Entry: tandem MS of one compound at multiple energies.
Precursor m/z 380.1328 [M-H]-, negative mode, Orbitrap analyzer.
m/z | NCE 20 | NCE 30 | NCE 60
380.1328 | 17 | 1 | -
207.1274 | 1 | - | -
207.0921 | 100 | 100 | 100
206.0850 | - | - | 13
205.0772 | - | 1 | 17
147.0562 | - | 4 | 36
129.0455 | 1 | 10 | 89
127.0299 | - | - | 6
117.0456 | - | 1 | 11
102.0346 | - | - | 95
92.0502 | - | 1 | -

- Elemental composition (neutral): C20H17F2N5O
- Top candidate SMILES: Cn1ncc(NC(=O)C(c2ccccc2)n2cnc3ccccc32)c1C(F)F
